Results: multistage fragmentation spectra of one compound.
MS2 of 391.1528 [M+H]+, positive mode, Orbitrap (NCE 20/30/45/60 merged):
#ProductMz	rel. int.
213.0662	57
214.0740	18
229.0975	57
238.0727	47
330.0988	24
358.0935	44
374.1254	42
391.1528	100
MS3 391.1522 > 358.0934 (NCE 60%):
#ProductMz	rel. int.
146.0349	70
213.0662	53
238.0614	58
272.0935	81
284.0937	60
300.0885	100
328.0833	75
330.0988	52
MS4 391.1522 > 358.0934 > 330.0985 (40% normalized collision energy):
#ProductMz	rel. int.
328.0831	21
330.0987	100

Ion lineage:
C20H19N6O3+ -(CH7N)-> C19H12N5O3+ -(CO)-> C18H12N5O2+
1. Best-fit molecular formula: C20H18N6O3
2. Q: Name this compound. BAY 61-3606
3. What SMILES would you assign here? COc1ccc(-c2cc3nccn3c(Nc3ncccc3C(N)=O)n2)cc1OC
